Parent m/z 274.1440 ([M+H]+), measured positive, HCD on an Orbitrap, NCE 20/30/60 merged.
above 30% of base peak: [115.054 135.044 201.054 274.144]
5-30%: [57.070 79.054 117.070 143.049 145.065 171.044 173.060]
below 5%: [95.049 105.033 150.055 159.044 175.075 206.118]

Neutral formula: C16H19NO3. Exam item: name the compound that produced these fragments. Piperlonguminine. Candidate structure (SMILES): CC(C)CNC(=O)C=CC=Cc1ccc2c(c1)OCO2.
